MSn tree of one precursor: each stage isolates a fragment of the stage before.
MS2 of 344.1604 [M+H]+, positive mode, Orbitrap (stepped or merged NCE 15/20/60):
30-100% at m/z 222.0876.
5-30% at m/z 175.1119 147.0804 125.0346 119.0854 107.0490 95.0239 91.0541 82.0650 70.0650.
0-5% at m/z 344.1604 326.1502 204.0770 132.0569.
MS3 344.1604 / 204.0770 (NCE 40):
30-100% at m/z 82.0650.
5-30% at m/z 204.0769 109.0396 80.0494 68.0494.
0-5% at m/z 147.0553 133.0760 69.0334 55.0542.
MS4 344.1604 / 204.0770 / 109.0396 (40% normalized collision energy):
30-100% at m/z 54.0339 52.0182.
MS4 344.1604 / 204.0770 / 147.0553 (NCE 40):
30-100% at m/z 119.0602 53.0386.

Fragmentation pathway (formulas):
C18H22N3O4+, minus C8H12O2 gives C10H10N3O2+, minus C5H5NO gives C5H5N2O+
C18H22N3O4+, minus C8H12O2 gives C10H10N3O2+, minus C2H3NO gives C8H7N2O+
Anyone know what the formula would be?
C18H21N3O4
In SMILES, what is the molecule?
c1cc(C2CCCN2C(=O)Cn2ccc(C(=O)O)n2)ccc1OCC
